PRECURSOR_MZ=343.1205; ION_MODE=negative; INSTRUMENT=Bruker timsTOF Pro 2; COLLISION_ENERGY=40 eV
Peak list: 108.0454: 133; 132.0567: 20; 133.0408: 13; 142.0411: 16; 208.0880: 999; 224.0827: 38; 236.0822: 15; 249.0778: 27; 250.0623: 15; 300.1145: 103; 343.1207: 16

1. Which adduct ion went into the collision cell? [M-H]-
2. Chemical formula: C20H16N4O2
3. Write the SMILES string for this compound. Cc1cc(=O)[nH]cc1C(=O)Nc1nc2ccccc2n1-c1ccccc1
